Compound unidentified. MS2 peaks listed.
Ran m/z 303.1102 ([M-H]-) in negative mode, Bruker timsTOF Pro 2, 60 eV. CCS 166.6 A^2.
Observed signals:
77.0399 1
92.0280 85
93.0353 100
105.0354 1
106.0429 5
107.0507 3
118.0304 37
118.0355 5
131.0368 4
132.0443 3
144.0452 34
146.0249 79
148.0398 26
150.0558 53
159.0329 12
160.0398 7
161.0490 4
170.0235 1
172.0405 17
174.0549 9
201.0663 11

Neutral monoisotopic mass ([M-H]-): 303.1102 + 1.0073 = 304.1175 Da
Of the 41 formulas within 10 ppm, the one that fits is C14H16N4O4 (+1.1 ppm, RDBE 9).
Fragment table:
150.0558 C8H8NO2-, loss of C6H7N3O2
146.0249 C8H4NO2-, loss of C6H11N3O2
144.0452 C9H6NO-, loss of C5H9N3O3
118.0304 C7H4NO-, loss of C7H11N3O3
93.0353 C6H5O-, loss of C8H10N4O3
Rough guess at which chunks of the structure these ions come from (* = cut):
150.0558 *Oc1cccc(C(=O)N(*)C)c1
146.0249 *Oc1cccc(C(=O)N(*)C)c1
144.0452 *CN(C)C(=O)c1cccc(*)c1
93.0353 *Oc1cccc(*)c1
The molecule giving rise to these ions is CN(Cc1cn(C)nn1)C(=O)c1cccc(OCC(=O)O)c1 (C14H16N4O4).
